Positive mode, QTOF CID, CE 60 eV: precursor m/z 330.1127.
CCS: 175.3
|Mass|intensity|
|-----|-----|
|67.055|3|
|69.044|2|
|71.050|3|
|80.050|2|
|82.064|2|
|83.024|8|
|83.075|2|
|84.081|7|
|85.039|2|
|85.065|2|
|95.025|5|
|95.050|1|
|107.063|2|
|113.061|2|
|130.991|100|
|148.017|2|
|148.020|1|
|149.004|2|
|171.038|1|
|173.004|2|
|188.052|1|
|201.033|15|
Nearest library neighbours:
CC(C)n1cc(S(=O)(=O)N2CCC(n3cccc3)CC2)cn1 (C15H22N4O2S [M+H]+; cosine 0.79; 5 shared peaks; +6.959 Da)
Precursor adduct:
[M+H]+
Formula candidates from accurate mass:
C16H18F3NOS (-2.1 ppm), C10H17F6NO4 (-2.3 ppm), C13H19N3O5S (+2.7 ppm), C9H21FN5O3PS (-9.9 ppm); 62 CHNOPSFCl formulas within 10 ppm
Determine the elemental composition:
C13H19N3O5S
Precursor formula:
C13H20N3O5S+
Give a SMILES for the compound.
C=C(C)CC(NS(=O)(=O)c1cnn(C2CCOC2)c1)C(=O)O
Compound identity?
4-methyl-2-[1-(oxolan-3-yl)-1H-pyrazole-4-sulfonamido]pent-4-enoic acid
